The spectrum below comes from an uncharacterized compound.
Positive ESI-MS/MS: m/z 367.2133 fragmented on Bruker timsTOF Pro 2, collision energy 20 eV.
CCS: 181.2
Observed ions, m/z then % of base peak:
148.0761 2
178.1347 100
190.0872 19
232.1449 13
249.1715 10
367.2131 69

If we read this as [M+H]+, the neutral should be 367.2133 - 1.0073 = 366.2060 Da.
Formula: C21H26N4O2, +1.2 ppm, RDBE 11 (one of 42 candidates at 10 ppm).
With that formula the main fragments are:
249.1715 C13H21N4O+, loss of C8H6O
232.1449 C13H18N3O+, loss of C8H9NO
190.0872 C11H12NO2+, loss of C10H15N3
178.1347 C10H16N3+, loss of C11H11NO2
Identified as N-{3-[4-(4-methylpyrimidin-2-yl)piperidin-1-yl]-3-oxopropyl}-2-phenylacetamide (C21H26N4O2); SMILES: Cc1ccnc(C2CCN(C(=O)CCNC(=O)Cc3ccccc3)CC2)n1
